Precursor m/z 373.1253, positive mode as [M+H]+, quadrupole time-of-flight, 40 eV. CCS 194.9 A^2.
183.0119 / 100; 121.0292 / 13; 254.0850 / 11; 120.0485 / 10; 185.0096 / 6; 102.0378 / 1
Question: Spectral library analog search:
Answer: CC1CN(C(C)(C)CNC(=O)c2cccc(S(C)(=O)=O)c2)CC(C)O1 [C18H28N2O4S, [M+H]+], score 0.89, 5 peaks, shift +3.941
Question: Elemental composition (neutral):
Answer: C16H24N2O4S2
Question: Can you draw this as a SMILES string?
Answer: CC(C)(CNC(=O)c1ccc(S(C)(=O)=O)cc1)N1CCS(=O)CC1
